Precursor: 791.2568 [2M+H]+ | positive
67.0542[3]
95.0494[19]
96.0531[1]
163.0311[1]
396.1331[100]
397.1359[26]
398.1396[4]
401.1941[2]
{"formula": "C19H17F4N3O2", "groups": "amide; benzene ring; pyrrolidine; trifluoromethyl; aryl fluoride; alkyne", "smiles": "CC(C)C#CC(=O)N1CCC(c2nc(-c3cccc(F)c3)no2)(C(F)(F)F)C1", "instrument": "Bruker timsTOF Pro 2", "collision_energy": "20/40/60 eV combined", "ccs": "260.6"}
